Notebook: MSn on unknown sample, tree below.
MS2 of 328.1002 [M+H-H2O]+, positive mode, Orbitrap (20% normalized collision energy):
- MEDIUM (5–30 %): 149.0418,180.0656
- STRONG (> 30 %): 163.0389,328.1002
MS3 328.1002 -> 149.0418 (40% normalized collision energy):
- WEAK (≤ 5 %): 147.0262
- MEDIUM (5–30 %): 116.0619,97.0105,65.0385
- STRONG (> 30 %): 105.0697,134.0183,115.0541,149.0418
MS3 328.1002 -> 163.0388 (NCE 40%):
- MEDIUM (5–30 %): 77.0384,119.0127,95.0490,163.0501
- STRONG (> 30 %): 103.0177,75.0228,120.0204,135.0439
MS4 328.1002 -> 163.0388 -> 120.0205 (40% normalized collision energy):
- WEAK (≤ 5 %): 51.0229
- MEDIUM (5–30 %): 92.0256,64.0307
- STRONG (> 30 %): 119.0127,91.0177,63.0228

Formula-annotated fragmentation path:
C18H18NO3S+ -(C9H9NO3)-> C9H9S+
C18H18NO3S+ -(C9H11NS)-> C9H7O3+ -(C2H3O)-> C7H4O2+
1. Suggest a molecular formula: C18H19NO4S
2. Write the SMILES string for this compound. COC(=O)c1ccc(C(=O)NCC2(O)CCCc3sccc32)cc1
